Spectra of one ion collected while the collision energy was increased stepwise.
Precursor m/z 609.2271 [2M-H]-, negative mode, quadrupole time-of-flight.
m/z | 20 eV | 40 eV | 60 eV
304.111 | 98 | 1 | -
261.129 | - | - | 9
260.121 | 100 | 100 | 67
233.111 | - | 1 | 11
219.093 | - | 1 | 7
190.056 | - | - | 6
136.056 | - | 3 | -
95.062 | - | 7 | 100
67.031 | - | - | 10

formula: C15H16FN3O3
smiles: CCn1cc(C(=O)NC(C(=O)O)c2ccc(F)c(C)c2)cn1
